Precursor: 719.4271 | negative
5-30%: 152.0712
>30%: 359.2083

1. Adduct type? [2M-H]-
2. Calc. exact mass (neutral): 360.2161
3. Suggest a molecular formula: C19H28N4O3
4. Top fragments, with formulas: 359.2083 C19H27N4O3-, 152.0712 C8H10NO2-
5. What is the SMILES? Cn1nc(C(C)(C)C)cc1NC(=O)CCN1C(=O)C2CCCCC2C1=O
6. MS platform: Bruker timsTOF Pro 2
7. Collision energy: 20/40/60 eV combined
8. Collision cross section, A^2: 262.7
